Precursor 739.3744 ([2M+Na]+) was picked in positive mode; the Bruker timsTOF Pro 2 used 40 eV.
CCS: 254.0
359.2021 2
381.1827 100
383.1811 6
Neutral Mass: 358.1926
Formula: C17H30N2O4S
Precursor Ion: C34H60N4NaO8S2+
Rdbe: 4
